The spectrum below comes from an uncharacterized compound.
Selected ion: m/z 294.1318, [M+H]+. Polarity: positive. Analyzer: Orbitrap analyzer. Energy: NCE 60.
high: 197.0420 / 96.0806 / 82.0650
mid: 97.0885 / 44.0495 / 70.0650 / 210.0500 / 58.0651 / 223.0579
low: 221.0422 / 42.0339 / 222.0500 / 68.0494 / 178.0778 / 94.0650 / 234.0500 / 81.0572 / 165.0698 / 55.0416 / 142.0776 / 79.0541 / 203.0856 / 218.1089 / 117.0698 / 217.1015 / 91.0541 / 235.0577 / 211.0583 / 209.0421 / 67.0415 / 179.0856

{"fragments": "197.0420 C13H9S+, 96.0806 C6H10N+, 82.0650 C5H8N+", "formula": "C19H19NS", "smiles": "CN1CCC(=C2c3ccccc3Sc3ccccc32)CC1", "name": "pimethixene"}
